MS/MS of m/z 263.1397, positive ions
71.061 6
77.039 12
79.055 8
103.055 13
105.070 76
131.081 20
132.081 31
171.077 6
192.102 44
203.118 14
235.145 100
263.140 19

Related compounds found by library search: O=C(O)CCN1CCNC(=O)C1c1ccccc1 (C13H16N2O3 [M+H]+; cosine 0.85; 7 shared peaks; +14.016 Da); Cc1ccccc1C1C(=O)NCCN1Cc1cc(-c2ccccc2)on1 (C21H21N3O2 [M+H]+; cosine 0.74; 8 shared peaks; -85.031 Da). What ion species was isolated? [M+H]+. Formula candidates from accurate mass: C14H18N2O3 (+2.6 ppm), C12H20F2N2S (+3.4 ppm), C12H15FN6 (-6.9 ppm), C9H18F4N2O2 (+7.6 ppm), C14H18F4 (-7.8 ppm); 13 CHNOPSFCl formulas within 10 ppm. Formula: C14H18N2O3. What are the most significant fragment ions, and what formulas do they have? 235.145 C13H19N2O2+, 192.102 C11H14NO2+, 132.081 C9H10N+, 131.081 C5H11N2O2+, 105.070 C8H9+. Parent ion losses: CO (carbon monoxide) to 235.145. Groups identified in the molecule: carboxylic acid, lactam, tertiary amine, benzene ring, piperazine. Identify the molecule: 3-[2-(2-methylphenyl)-3-oxopiperazin-1-yl]propanoic acid. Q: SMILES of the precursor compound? Cc1ccccc1C1C(=O)NCCN1CCC(=O)O. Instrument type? Bruker timsTOF Pro 2. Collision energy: 20/40/60 eV combined. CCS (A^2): 158.1.
